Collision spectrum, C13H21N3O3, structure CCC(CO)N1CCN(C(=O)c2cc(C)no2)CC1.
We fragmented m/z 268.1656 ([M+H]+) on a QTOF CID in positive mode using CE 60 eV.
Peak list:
less abundant: m/z 68.0491 [C4H6N+], 72.0444 [C3H6NO+], 83.0589 [C4H7N2+], 84.0431 [C4H6NO+], 85.0767 [C4H9N2+], 98.0599 [C5H8NO+], 110.0256 [C5H4NO2+], 113.0723 [C5H9N2O+]
abundant: m/z 82.0286 [C4H4NO+]
Ion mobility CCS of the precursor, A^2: 166.2
